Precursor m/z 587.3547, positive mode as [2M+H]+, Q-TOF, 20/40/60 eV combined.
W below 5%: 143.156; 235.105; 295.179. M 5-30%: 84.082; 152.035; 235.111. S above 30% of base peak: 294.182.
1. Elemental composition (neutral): C15H23N3O3
2. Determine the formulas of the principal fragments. 294.182 C15H24N3O3+; 152.035 C7H6NO3+; 143.156 C8H19N2+; 84.082 C5H10N+
3. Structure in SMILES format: c1(=O)cc(OC)c(C(=O)N2CCCC(NC(C)C)C2)c[nH]1
4. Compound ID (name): 4-methoxy-5-{3-[(propan-2-yl)amino]piperidine-1-carbonyl}-1,2-dihydropyridin-2-one
